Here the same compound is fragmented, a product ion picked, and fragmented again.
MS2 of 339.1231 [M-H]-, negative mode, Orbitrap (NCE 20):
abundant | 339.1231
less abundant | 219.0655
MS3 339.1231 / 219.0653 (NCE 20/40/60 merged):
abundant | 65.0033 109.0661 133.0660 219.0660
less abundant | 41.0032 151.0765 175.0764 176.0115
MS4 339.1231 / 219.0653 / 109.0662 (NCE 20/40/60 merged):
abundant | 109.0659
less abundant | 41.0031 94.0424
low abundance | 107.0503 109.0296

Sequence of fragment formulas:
C20H19O5-, minus C8H8O gives C12H11O4-, minus C5H2O3 gives C7H9O-
Question: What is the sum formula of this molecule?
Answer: C20H20O5
Question: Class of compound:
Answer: Phenylpropanoids and polyketides / Flavonoids
Question: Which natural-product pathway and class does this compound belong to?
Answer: Shikimates and Phenylpropanoids; Flavonoids
Question: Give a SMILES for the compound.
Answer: CC(C)=CCc1c(O)cc(O)c2c1OC(c1ccc(O)cc1)CC2=O
Question: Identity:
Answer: 8-Prenylnaringenin
